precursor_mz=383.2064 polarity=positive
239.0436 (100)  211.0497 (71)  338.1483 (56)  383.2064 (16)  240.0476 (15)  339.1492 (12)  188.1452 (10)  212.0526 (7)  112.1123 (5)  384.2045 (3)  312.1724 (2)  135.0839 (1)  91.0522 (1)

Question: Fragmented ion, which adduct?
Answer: [M+Na]+
Question: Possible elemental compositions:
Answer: C17H33N2O4P (-1.7 ppm), C19H28N4O3 (+2.9 ppm), C13H30F2N4O5 (-3.5 ppm), C17H25FN8 (-4.0 ppm), C16H32N4O3S (-6.5 ppm); 28 CHNOPSFCl formulas within 10 ppm
Question: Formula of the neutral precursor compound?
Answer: C19H28N4O3
Question: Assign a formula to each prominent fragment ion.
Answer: 338.1483 C17H21N3NaO3+; 239.0436 C11H8N2NaO3+; 188.1452 C13H18N+; 112.1123 C7H14N+
Question: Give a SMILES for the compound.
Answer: C1CC(C)CCN1C(=O)C(NCC(=O)NC(=O)NCC)c1ccccc1
Question: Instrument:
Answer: Bruker timsTOF Pro 2
Question: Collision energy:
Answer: 20/40/60 eV combined
Question: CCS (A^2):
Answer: 200.0
